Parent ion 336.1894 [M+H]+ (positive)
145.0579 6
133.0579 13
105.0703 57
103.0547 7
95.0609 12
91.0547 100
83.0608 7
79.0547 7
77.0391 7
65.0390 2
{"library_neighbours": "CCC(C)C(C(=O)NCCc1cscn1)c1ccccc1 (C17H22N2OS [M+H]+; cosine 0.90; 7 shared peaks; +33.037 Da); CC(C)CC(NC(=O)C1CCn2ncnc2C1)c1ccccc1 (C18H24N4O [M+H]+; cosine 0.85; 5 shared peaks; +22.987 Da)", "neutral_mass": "335.1809", "formula": "C18H23F2N3O", "smiles": "CCC(C)C(C(=O)NCCc1nccn1C(F)F)c1ccccc1", "instrument": "Bruker timsTOF Pro 2", "collision_energy": "60 eV", "ccs": "179.2"}
